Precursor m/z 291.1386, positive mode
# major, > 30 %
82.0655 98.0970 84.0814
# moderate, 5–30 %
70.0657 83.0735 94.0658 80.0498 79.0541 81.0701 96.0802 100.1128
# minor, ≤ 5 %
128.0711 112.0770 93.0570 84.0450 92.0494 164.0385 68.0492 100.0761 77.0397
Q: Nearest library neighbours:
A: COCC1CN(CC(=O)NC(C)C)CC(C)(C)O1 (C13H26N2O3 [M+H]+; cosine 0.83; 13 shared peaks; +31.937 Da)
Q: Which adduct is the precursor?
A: [M+H]+
Q: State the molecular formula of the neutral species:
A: C12H22N2O4S
Q: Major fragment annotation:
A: 98.0970 C6H12N+; 94.0658 C6H8N+; 84.0814 C5H10N+; 83.0735 C5H9N+; 82.0655 C5H8N+; 80.0498 C5H6N+; 79.0541 C6H7+; 70.0657 C4H8N+
Q: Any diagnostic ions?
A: 84.0814 = tetrahydropyridinium (piperidine type)
Q: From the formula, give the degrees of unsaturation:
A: 3
Q: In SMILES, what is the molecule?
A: O=C(O)C1CCN(S(=O)(=O)N2CCCCCC2)CC1
Q: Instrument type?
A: Bruker timsTOF Pro 2
Q: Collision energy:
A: 60 eV
